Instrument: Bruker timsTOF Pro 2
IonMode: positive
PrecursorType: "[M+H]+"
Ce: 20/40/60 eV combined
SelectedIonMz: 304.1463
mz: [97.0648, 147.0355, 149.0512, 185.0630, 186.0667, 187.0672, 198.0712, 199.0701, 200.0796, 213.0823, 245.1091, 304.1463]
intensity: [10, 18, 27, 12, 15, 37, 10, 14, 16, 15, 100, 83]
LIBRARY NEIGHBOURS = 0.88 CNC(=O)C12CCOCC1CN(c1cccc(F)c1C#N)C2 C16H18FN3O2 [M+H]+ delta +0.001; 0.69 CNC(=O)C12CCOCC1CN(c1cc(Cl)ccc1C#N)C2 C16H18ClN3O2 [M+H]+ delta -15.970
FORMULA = C16H18FN3O2
GROUPS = amide, aniline nitrogen, nitrile, benzene ring, pyrrolidine, aryl fluoride
SMILES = CNC(=O)C12CCOCC1CN(c1ccc(F)cc1C#N)C2
